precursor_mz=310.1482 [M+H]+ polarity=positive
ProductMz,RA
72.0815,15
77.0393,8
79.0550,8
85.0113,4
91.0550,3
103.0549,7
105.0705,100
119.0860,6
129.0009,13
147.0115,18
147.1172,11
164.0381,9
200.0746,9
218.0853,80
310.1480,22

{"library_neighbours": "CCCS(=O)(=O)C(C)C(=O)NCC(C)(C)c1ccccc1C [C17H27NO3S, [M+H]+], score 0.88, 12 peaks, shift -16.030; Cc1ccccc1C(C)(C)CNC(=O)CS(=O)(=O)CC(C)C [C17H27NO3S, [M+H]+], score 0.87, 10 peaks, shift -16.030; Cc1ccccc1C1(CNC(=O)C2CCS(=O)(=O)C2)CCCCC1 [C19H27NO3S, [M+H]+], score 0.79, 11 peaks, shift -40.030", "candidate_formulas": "C16H21ClFN3 (+0.4 ppm), C16H23NO3S (+3.4 ppm), C14H20FN5S (-4.6 ppm), C17H16FN5 (+6.3 ppm); 24 CHNOPSFCl formulas within 10 ppm", "formula": "C16H23NO3S", "precursor_ion": "C16H24NO3S+", "fragments": "218.0853 C9H16NO3S+; 200.0746 C9H14NO2S+; 164.0381 C5H10NO3S+; 147.1172 C11H15+; 147.0115 C5H7O3S+; 129.0009 C5H5O2S+; 77.0393 C6H5+; 72.0815 C4H10N+", "name": "N-[2-methyl-2-(2-methylphenyl)propyl]-1,1-dioxo-1lambda6-thiolane-3-carboxamide", "smiles": "Cc1ccccc1C(C)(C)CNC(=O)C1CCS(=O)(=O)C1", "instrument": "Bruker timsTOF Pro 2", "collision_energy": "20/40/60 eV combined", "ccs": "172.6"}
